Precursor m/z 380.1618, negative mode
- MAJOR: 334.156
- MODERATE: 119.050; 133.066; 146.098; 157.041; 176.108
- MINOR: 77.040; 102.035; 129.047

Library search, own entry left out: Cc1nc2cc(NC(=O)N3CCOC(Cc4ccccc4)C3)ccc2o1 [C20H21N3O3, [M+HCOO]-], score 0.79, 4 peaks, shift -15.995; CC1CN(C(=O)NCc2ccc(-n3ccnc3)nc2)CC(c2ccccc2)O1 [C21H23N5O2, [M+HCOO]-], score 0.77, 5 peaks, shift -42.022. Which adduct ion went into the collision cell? [M+HCOO]-. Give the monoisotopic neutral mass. 335.1634. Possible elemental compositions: C20H21N3O2 (+0.7 ppm), C9H24ClF2N7O2 (-3.6 ppm), C18H26NO3P (-4.3 ppm), C19H26ClNO2 (-4.8 ppm); 37 CHNOPSFCl formulas within 10 ppm. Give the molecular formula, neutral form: C20H21N3O2. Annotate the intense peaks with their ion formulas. 334.156 C20H20N3O2-; 176.108 C11H14NO-; 157.041 C9H5N2O-; 146.098 C10H12N-; 133.066 C9H9O-; 119.050 C8H7O-; 102.035 C7H4N-. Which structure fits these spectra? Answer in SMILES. CC1(c2ccccc2)CN(C(=O)NCc2cccc(C#N)c2)CCO1. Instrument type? Bruker timsTOF Pro 2. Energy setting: stepped 20/40/60 eV. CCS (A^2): 192.5.
